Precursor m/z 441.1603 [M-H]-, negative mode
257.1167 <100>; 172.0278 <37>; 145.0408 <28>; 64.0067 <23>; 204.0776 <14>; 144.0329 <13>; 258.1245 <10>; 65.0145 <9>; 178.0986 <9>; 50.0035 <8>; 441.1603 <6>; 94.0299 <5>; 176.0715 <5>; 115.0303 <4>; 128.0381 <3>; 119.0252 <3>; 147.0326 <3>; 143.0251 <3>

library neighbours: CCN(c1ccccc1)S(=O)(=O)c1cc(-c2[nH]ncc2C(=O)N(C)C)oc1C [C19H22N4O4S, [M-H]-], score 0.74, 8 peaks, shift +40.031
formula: C22H26N4O4S
fragments: 258.1245 C14H16N3O2-, 204.0776 C10H10N3O2-, 178.0986 C9H12N3O-, 172.0278 C9H4N2O2-, 145.0408 C8H5N2O-, 65.0145 C3HN2-, 64.0067 C3N2-, 50.0035 C3N-
groups: amide; aniline nitrogen; sulfonamide; benzene ring; piperidine; furan; pyrazole
name: N,2-DIMETHYL-N-(4-METHYLPHENYL)-5-[4-(PIPERIDINE-1-CARBONYL)-1H-PYRAZOL-5-YL]FURAN-3-SULFONAMIDE
smiles: Cc1ccc(N(C)S(=O)(=O)c2cc(-c3[nH]ncc3C(=O)N3CCCCC3)oc2C)cc1
instrument: Orbitrap ID-X, MSn scans merged into one pseudo-MS2
collision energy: NCE 20/40/45/60 merged
